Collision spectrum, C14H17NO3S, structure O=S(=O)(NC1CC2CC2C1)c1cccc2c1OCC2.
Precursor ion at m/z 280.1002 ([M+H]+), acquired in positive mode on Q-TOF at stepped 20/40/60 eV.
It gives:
above 30% of base peak: m/z 81.0707 [C6H9+], 91.0548 [C7H7+], 183.0120 [C8H7O3S+]
5-30%: m/z 79.0548 [C6H7+], 119.0498 [C8H7O+], 135.0446
below 5%: m/z 77.0394 [C6H5+], 200.0385 [C8H10NO3S+]
